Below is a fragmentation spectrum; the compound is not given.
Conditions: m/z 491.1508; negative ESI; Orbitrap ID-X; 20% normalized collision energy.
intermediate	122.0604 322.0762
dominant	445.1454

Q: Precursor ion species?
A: [M+HCOO]-
Q: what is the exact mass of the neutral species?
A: 446.1525
Q: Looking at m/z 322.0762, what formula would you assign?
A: C16H12N5OS-
Q: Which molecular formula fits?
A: C23H22N6O2S
Q: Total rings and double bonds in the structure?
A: 16
Q: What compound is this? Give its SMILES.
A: COc1cccc(NC(=O)C2CCN(c3nc4ccc(-c5cncnc5)nc4s3)CC2)c1
Q: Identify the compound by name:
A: N-(3-METHOXYPHENYL)-1-[5-(PYRIMIDIN-5-YL)-[1,3]THIAZOLO[5,4-B]PYRIDIN-2-YL]PIPERIDINE-4-CARBOXAMIDE
